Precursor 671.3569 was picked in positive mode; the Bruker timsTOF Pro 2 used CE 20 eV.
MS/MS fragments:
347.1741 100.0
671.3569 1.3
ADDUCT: [2M+Na]+
FORMULA: C20H24N2O2
